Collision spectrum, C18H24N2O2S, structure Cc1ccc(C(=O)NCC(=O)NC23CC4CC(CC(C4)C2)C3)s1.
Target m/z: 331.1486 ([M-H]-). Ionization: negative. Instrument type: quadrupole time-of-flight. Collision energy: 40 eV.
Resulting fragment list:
|Peak|m/e|norm. int.|Annotation|
|-----|-----|-----|-----|
|1|331.1503|4|C18H23N2O2S-|
|2|233.1299|100|C13H17N2O2-|
|3|205.1350|23|C12H17N2O-|
|4|150.1292|2|C10H16N-|
|5|97.0122|37|C5H5S-|
